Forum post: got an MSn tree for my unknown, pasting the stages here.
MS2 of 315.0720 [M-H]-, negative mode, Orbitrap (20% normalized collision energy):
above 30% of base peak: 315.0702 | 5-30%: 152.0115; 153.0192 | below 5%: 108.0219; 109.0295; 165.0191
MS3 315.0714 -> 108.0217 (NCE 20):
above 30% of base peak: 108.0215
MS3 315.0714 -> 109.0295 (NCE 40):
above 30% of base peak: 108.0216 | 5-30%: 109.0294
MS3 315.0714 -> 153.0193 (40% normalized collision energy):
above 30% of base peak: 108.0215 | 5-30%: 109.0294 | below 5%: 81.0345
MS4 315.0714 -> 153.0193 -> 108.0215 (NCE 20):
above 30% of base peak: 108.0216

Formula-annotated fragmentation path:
C13H15O9- -(C7H11O7)-> C6H4O2-
C13H15O9- -(C7H10O7)-> C6H5O2-
C13H15O9- -(C6H10O5)-> C7H5O4- -(CHO2)-> C6H4O2-
formula: C13H16O9
class: Organooxygen compounds / Carbohydrates and carbohydrate conjugates
name: 5-(beta-D-glucopyranosyloxy)-2-hydroxybenzoic acid
smiles: O=C(O)c1cc(OC2OC(CO)C(O)C(O)C2O)ccc1O
